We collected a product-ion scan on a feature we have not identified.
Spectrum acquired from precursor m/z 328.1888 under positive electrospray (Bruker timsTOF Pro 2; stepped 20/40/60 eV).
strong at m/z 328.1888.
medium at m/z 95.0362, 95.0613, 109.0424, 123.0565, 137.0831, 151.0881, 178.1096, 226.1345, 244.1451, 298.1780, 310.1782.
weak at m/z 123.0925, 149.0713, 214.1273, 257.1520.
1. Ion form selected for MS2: [M+H]+
2. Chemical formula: C16H21N7O
3. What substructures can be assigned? pyrazole, pyrimidine
4. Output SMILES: CCCc1cc(NC2CCOC2c2ccnn2C)n2ncnc2n1
